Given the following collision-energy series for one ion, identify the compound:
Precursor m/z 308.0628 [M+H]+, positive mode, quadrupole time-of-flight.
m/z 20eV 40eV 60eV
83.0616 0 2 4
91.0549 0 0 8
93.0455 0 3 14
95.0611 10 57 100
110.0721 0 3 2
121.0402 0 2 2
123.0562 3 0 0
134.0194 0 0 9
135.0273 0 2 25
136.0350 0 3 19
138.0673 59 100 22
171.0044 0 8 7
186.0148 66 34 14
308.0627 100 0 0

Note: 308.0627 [C14H15ClN3OS+] is the top peak at low CE, replaced by 95.0611 [C5H7N2+] once the energy is high.
Question: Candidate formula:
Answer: C14H14ClN3OS
Question: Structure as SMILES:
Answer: Cc1cnc(C(=O)NC2CCCc3sc(Cl)cc32)cn1
Question: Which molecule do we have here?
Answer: N-(2-chloro-4,5,6,7-tetrahydro-1-benzothiophen-4-yl)-5-methylpyrazine-2-carboxamide
